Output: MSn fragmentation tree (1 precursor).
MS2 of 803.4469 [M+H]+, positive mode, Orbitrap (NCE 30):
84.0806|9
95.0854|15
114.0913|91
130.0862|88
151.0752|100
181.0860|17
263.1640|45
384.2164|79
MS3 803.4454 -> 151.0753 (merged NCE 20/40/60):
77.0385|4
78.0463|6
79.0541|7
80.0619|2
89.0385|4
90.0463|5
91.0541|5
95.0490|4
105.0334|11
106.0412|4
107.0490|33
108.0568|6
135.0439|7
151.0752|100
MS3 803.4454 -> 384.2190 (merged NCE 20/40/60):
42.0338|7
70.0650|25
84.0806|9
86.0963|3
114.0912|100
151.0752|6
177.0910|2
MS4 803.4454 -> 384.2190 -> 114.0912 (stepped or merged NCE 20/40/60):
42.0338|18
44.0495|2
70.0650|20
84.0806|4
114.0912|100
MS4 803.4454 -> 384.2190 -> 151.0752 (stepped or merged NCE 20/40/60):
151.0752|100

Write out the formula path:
C46H63N2O10+ -(C37H52N2O8)-> C9H11O2+
C46H63N2O10+ -(C23H33NO6)-> C23H30NO4+ -(C17H18O3)-> C6H12NO+
C46H63N2O10+ -(C23H33NO6)-> C23H30NO4+ -(C14H19NO2)-> C9H11O2+
formula: C46H62N2O10
smiles: c1(OC)cc(C(C(=O)N2CCCCC2C(=O)OC(CCc2ccc(OC)c(OC)c2)c2cccc(OCCN3CCOCC3)c2)C2CCCCC2)cc(OC)c1OC
name: SAFit2
